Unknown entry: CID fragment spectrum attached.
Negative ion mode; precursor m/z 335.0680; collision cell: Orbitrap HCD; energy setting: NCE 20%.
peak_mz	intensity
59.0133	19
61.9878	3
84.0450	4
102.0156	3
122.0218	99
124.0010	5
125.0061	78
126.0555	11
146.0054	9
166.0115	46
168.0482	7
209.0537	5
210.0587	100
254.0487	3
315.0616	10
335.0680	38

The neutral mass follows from [M-H]- as 335.0680 + 1.0073 = 336.0753 Da.
With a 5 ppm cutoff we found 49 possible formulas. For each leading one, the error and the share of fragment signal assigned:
C11H12N8O3S -0.1 ppm, 93%
C13H15F3N2O3S -0.8 ppm, 99%
C8H16ClF3N6OS +1.7 ppm, 94%
C7H16F3N6O2PS +2.3 ppm, 99%
C10H16N4O7S +3.9 ppm, 94%
Tie-break: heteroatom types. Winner C13H15F3N2O3S (-0.8 ppm, RDBE 6); runner-up C7H16F3N6O2PS needs more element kinds.
Fragment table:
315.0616 C13H13F2N2O3S-, loss of hydrogen fluoride (FH)
210.0587 C10H12NO2S-, loss of C3H2F3NO
146.0054 C5H2F2NO2-, loss of C8H12FNOS
126.0555 C6H8NO2-, loss of C7H6F3NOS
124.0010 C3HF3NO-, loss of C10H13NO2S
122.0218 C4H3F3N-, loss of C9H11NO3S
84.0450 C4H6NO-, loss of C9H8F3NO2S
Bond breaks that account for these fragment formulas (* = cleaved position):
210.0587 *CC(=O)N1CCOC(c2cccs2)C1
126.0555 *CC(=O)N1CCOC(*)C1
124.0010 *C(=O)NCC(F)(F)F
84.0450 *C1CN(*)CCO1
The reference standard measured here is 3-oxo-3-[2-(thiophen-2-yl)morpholin-4-yl]-N-(2,2,2-trifluoroethyl)propanamide, C13H15F3N2O3S, O=C(CC(=O)N1CCOC(c2cccs2)C1)NCC(F)(F)F.
